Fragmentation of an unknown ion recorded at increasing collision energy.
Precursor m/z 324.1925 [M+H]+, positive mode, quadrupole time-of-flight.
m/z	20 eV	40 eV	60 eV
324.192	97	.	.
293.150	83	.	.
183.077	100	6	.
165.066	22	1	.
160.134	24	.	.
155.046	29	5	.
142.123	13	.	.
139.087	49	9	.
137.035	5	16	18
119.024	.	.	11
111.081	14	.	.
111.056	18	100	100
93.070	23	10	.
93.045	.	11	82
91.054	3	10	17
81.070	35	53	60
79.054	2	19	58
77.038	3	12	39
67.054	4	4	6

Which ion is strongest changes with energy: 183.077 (C8H11N2O3+) at the low end, 111.056 (C5H7N2O+) at the high end.
fragments	293.150 C15H21N2O4+; 183.077 C8H11N2O3+; 165.066 C8H9N2O2+; 160.134 C8H18NO2+; 142.123 C8H16NO+; 139.087 C7H11N2O+; 137.035 C6H5N2O2+; 119.024 C6H3N2O+
formula	C16H25N3O4
smiles	CCOc1ncccc1NC(=O)N(C)C1(CCO)CCOCC1
